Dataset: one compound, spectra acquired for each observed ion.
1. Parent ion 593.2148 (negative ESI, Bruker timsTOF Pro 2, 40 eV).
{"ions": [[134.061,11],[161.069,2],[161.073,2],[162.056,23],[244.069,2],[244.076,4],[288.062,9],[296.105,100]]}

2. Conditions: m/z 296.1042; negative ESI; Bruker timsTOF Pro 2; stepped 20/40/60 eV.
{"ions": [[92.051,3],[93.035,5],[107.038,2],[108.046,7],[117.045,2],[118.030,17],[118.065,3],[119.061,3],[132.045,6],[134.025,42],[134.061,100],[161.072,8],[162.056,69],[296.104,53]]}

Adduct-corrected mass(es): 297.1110 from 593.2148 as [2M-H]-; 297.1115 from 296.1042 as [M-H]-.
Provide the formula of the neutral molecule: C16H15N3O3
Exercise: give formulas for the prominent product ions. from the [M-H]- precursor, 162.056 C9H8NO2-, 161.072 C9H9N2O-, 134.061 C8H8NO-, 134.025 C7H4NO2-, 118.030 C7H4NO-
Can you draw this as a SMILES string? CC(C(=O)NCc1cccnc1)n1c(=O)oc2ccccc21
